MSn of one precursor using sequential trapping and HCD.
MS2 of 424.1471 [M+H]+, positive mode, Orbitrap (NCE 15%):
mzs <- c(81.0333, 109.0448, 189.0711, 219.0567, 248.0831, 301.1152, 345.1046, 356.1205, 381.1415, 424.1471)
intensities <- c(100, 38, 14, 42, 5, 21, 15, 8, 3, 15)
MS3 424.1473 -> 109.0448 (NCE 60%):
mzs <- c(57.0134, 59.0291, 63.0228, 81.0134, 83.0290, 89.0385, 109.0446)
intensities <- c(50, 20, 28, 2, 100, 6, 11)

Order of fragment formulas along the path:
C23H20F2N3O3+ -(C16H14FN3O3)-> C7H6F+
FORMULA	C23H19F2N3O3
SMILES	O=C(NCc1ccco1)c1cn(Cc2ccc(F)cc2)nc1OCc1ccc(F)cc1
